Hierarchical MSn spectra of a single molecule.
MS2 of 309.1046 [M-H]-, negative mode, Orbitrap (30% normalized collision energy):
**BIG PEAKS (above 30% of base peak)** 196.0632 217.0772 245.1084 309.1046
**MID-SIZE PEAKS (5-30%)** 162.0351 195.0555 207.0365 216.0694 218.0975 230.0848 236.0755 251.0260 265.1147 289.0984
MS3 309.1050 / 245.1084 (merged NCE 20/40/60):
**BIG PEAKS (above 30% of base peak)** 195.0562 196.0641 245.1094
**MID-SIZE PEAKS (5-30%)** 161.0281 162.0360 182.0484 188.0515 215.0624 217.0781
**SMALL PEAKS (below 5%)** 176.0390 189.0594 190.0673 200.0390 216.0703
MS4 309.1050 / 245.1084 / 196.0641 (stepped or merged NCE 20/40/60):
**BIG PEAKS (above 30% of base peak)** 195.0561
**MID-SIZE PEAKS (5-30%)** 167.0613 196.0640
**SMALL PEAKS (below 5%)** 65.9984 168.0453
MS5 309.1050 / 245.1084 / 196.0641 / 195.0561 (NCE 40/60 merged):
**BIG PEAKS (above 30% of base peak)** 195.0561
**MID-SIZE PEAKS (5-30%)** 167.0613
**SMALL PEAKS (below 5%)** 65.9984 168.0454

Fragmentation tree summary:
C15H15F2N2O3-, minus CHFO2 gives C14H14FN2O-
Q: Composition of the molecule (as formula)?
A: C15H16F2N2O3
Q: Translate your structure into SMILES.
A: CCCNc1c(F)cc2c(=O)c(C(=O)O)cn(CC)c2c1F
